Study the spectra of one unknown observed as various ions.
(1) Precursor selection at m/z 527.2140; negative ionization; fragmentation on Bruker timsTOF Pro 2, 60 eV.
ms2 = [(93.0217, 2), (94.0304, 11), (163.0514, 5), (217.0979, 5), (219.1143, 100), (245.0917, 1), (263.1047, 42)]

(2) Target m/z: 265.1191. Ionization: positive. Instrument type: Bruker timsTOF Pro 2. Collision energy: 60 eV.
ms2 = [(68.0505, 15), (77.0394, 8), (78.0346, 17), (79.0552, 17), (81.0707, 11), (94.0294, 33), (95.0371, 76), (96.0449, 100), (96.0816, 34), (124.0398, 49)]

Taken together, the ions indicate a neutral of 264.1106 from 527.2140 as [2M-H]-; 264.1118 from 265.1191 as [M+H]+.
Q: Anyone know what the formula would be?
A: C13H16N2O4
Q: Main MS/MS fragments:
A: from the [M+H]+ precursor, 124.0398 C6H6NO2+; 96.0816 C6H10N+; 96.0449 C5H6NO+; 95.0371 C5H5NO+; 94.0294 C5H4NO+
Q: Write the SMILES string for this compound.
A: CC1CC(C(=O)O)CCN1C(=O)c1cncc(O)c1
